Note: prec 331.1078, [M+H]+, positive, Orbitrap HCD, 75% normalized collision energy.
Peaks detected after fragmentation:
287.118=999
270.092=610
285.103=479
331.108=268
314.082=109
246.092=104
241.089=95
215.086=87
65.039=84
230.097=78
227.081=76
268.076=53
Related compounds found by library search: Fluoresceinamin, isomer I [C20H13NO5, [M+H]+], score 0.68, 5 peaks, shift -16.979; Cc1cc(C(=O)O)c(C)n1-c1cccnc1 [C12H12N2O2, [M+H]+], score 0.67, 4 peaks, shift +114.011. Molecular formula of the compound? C20H14N2O3. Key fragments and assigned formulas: 287.118 C19H15N2O+, 285.103 C19H13N2O+, 270.092 C19H12NO+. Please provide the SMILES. N=c1ccc2c(-c3ccccc3C(=O)O)c3ccc(N)cc3oc-2c1. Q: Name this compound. Rhodamine 110.
